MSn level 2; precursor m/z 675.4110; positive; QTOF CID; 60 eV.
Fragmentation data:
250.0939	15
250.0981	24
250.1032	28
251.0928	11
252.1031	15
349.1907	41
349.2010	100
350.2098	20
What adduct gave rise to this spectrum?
[2M+Na]+
Give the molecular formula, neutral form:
C19H26N4O
For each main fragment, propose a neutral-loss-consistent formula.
349.2010 C19H26N4NaO+, 250.0981 C15H12N3O+, 250.0939 C13H13N3NaO+
Sum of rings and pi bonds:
9
Which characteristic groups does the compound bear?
urea; benzene ring; imidazole
Putative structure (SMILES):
CN(CC1CCC1)C(=O)NC(Cc1nccn1C)c1ccccc1
